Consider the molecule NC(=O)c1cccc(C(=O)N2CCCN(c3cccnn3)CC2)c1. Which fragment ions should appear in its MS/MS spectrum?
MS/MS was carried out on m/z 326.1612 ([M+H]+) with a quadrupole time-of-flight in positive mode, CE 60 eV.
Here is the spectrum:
- above 30% of base peak: 75.0236 [C6H3+], 92.0500 [C6H6N+], 103.0184 [C7H3O+], 120.0453 [C7H6NO+], 133.0296 [C8H5O2+], 148.0401 [C8H6NO2+]
- 5-30%: 77.0393 [C6H5+], 105.0343 [C7H5O+], 108.0568 [C5H6N3+]
- below 5%: 74.0154 [C6H2+], 81.0450 [C4H5N2+], 93.0341 [C6H5O+], 96.0568 [C4H6N3+], 122.0719 [C6H8N3+], 128.0493 [C9H6N+], 130.0657 [C9H8N+], 154.0670 [C11H8N+], 183.0561 [C11H7N2O+]
CCS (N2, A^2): 167.7
